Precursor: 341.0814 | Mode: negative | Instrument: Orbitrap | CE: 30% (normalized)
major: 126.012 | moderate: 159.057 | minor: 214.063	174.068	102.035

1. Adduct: [M-H]-
2. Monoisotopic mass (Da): 342.0884
3. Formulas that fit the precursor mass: C17H15ClN4O2 (+0.9 ppm), C16H15N4O3P (+1.5 ppm), C12H18ClF3N4S (-1.8 ppm); 51 CHNOPSFCl formulas within 5 ppm
4. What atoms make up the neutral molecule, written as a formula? C17H15ClN4O2
5. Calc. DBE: 12
6. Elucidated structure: Cn1nc(CNC(=O)Nc2ccccc2Cl)c2ccccc2c1=O
